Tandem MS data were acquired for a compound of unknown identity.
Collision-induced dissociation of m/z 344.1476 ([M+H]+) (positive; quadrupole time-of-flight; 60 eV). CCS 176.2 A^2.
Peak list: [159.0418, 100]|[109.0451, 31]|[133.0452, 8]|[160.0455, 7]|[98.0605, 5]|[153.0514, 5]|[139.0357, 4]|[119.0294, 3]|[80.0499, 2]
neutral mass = 343.1395
precursor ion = C17H21F3NO3+
fragments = 153.0514 C9H7F2+; 109.0451 C7H6F+; 98.0605 C5H8NO+
formula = C17H20F3NO3
rdbe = 7
groups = carboxylic acid; amide; benzene ring; trifluoromethyl
smiles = CC(C)(CNC(=O)C1CCC1C(=O)O)c1ccc(C(F)(F)F)cc1
